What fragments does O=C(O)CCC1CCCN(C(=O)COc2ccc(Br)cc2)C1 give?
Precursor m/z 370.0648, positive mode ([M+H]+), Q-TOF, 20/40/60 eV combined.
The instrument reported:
# S [over 30%]
324.0600 370.0656
# M [5 to 30%]
84.0821 96.0819 126.0924 140.1078 154.9499 156.9656 184.9605 352.0548
# W [up to 5%]
78.0477 112.0767 138.0921 152.1079 154.1238 156.1027 170.1189 308.0292
Ion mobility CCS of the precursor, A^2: 180.4
